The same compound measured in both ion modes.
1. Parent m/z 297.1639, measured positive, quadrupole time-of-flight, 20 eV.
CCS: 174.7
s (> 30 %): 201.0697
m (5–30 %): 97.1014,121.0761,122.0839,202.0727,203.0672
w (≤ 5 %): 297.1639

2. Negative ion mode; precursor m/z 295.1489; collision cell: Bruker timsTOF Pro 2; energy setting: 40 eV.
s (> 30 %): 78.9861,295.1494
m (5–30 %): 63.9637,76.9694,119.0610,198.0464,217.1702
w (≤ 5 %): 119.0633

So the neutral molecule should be 296.1566 from 297.1639 as [M+H]+, 296.1562 from 295.1489 as [M-H]-.
FORMULA: C15H24N2O2S
FRAGMENTS: from the [M+H]+ precursor, 201.0697 C8H13N2O2S+; 122.0839 C7H10N2+; 121.0761 C7H9N2+; 97.1014 C7H13+
SMILES: Cc1ccc(NC2CCCCCC2)cc1NS(C)(=O)=O
